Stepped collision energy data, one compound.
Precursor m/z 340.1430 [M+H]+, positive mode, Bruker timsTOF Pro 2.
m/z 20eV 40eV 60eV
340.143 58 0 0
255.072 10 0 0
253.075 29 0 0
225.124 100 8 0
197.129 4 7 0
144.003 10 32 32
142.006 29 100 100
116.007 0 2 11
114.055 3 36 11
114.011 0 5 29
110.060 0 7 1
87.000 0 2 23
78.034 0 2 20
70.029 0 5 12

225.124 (C11H17N2O3+) dominates at low energy and 142.006 (C6H5ClNO+) at high energy.
FORMULA: C16H22ClN3O3
SMILES: Cn1cc(Cl)cc1C(=O)N1CCCC(C(=O)N2CCOCC2)C1
